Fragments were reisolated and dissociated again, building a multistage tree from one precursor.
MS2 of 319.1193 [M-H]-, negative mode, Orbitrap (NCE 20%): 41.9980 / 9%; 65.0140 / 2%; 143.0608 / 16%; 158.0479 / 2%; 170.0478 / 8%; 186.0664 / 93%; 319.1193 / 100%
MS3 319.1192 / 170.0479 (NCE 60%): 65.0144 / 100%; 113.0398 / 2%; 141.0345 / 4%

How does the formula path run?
C18H15N4O2-, minus C8H9N2O gives C10H6N2O-
{"formula": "C18H16N4O2", "smiles": "COc1ccc(C=NNC(=O)c2cc(-c3ccccc3)n[nH]2)cc1"}
